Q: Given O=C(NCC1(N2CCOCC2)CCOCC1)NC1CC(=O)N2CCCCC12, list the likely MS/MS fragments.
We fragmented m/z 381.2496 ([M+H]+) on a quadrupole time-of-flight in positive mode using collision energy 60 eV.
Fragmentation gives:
84.081, 0.04 C5H10N+ / 88.076, 0.06 C4H10NO+ / 96.081, 0.04 C6H10N+ / 97.065, 0.11 C6H9O+ / 110.097, 0.04 C7H12N+ / 120.082, 0.04 C8H10N+ / 138.092, 1.00 C8H12NO+
CCS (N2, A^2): 190.3
